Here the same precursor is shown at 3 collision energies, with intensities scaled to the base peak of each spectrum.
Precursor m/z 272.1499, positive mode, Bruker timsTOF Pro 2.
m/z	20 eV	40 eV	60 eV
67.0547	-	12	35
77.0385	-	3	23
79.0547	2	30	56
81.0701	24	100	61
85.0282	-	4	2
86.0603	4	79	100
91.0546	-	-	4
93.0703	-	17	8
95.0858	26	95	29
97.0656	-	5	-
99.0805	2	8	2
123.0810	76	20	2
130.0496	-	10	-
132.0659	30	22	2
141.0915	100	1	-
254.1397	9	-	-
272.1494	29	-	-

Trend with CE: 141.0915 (C8H13O2+) dominant early, 86.0603 (C4H8NO+) dominant late.
{"adduct": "[M+H]+", "fragments": "141.0915 C8H13O2+; 132.0659 C5H10NO3+; 123.0810 C8H11O+; 95.0858 C7H11+; 93.0703 C7H9+; 86.0603 C4H8NO+; 81.0701 C6H9+; 79.0547 C6H7+", "formula": "C13H21NO5", "smiles": "CC1CCC(CCC(=O)N2CCOCC2C(=O)O)O1"}
